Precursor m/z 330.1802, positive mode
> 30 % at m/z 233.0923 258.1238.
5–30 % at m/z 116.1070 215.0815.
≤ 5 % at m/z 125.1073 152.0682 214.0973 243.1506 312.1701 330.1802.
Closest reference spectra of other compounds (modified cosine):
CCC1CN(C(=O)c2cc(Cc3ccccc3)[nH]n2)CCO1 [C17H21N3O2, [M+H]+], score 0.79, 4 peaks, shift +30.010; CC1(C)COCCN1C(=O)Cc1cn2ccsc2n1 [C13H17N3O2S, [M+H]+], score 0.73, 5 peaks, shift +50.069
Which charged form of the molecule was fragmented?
[M+H]+
Assigned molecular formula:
C18H23N3O3
Can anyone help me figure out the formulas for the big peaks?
258.1238 C14H16N3O2+; 215.0815 C12H11N2O2+; 116.1070 C6H14NO+
Substructure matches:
amide; methoxy; benzene ring; morpholine; imidazole
What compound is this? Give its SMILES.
COc1cccc(-c2nc(C(=O)N3CCOCC3(C)C)c(C)[nH]2)c1
What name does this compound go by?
4-[2-(3-methoxyphenyl)-5-methyl-1H-imidazole-4-carbonyl]-3,3-dimethylmorpholine
Instrument:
Orbitrap ID-X
CE:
NCE 30%
